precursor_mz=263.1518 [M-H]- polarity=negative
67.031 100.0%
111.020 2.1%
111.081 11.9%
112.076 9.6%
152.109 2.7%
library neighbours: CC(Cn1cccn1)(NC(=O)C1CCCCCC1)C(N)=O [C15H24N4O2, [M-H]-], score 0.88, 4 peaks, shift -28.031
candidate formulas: C13H20N4O2 (+1.7 ppm), C13H28OS2 (+3.5 ppm), C12H24O6 (+6.8 ppm); 7 CHNOPSFCl formulas within 10 ppm
formula: C13H20N4O2
name: 2-(cyclopentylformamido)-2-methyl-3-(1H-pyrazol-1-yl)propanamide
smiles: CC(Cn1cccn1)(NC(=O)C1CCCC1)C(N)=O
instrument: Bruker timsTOF Pro 2
collision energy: 60 eV
ccs: 161.1
